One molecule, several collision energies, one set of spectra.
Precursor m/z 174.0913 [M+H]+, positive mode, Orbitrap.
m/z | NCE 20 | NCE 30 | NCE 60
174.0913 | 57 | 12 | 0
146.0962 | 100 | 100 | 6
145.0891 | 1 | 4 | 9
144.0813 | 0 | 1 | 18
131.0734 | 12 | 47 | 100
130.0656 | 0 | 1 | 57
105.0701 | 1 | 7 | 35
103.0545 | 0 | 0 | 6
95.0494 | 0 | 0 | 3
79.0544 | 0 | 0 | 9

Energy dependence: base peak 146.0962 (C10H12N+) at low CE -> 131.0734 (C9H9N+) at high CE.
Formula: C11H11NO
Class: Indoles and derivatives
Np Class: Alkaloids > Tryptophan alkaloids > Simple indole alkaloids
Name: 1,7-dimethyl-1H-indole-3-carbaldehyde
Smiles: Cc1cccc2c(C=O)cn(C)c12
Reported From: Lyngbya majuscula
